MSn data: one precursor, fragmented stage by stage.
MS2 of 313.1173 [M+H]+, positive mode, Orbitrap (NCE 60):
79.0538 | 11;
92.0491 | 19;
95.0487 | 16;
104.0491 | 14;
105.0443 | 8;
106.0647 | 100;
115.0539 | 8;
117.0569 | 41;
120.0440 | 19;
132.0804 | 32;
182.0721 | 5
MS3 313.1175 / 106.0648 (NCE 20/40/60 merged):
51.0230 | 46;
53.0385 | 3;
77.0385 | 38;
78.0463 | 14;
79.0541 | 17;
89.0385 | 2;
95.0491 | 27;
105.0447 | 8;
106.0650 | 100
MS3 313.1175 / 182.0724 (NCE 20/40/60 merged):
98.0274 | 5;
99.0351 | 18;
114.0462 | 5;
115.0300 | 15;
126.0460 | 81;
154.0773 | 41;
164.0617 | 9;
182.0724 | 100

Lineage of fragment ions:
C17H17N2O4+, minus C10H9NO4 gives C7H8N+
1. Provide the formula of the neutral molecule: C17H16N2O4
2. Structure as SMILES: O=C(Nc1ccccc1)OCC1CN(c2ccccc2)C(=O)O1
